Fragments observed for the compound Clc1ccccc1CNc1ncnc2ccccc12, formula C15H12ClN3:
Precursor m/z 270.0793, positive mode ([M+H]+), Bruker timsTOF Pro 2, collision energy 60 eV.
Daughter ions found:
# Peak m/z | Rel. Int.
72.9847 | 3
89.0393 | 37
99.0003 | 25
125.0160 | 100
